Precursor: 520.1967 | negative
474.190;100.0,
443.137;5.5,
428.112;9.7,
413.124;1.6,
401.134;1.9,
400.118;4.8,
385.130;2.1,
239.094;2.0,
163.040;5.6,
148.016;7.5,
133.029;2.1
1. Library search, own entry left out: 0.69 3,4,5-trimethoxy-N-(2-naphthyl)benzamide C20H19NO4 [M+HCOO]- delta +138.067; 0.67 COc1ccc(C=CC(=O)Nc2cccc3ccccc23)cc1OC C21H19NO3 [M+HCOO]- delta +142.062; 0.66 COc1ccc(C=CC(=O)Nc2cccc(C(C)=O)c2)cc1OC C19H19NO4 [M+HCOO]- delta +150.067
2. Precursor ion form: [M+HCOO]-
3. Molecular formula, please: C28H29NO6
4. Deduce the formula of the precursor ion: C29H30NO8-
5. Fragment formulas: 474.190 C28H28NO6-; 443.137 C26H21NO6-
6. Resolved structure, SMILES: COc1cc(C=Cc2ccc(NC(=O)C=Cc3cc(OC)c(OC)c(OC)c3)cc2)cc(OC)c1
7. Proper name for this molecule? STAT3-IN-1
8. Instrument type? Orbitrap ID-X
9. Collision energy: stepped or merged NCE 15/20/60
